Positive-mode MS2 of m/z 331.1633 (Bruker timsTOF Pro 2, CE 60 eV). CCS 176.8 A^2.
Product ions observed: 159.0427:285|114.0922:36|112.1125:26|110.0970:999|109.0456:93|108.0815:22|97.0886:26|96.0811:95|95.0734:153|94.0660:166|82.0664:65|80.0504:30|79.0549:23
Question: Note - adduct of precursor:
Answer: [M+H]+
Question: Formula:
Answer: C16H21F3N2O2
Question: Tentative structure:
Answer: CN1CCCC(O)(CC(=O)NCc2ccc(C(F)(F)F)cc2)C1
Question: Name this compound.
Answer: 2-(3-hydroxy-1-methylpiperidin-3-yl)-N-{[4-(trifluoromethyl)phenyl]methyl}acetamide
